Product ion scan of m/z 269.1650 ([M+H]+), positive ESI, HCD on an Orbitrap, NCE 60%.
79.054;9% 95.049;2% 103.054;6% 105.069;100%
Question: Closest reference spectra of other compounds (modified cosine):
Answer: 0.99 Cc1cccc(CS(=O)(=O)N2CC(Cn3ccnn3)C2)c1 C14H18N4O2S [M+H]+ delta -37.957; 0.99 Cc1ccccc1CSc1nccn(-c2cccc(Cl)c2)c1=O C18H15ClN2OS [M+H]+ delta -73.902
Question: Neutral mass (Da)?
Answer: 268.1576
Question: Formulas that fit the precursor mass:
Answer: C9H22ClFN6 (-0.5 ppm), C17H20N2O (+0.6 ppm), C7H18F2N8O (+2.1 ppm), C9H24N4O3S (+3.0 ppm), C14H21FN2O2 (-3.7 ppm)
Question: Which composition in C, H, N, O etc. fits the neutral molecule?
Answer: C17H20N2O
Question: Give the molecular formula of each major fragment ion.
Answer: 105.069 C8H9+; 103.054 C8H7+; 79.054 C6H7+
Question: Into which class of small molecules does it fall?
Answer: Benzenoids > Benzene and substituted derivatives
Question: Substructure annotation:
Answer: urea; benzene ring
Question: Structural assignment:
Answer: c1ccccc1CCNC(=O)NCCc1ccccc1
Question: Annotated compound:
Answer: 1,3-Diphenethylurea
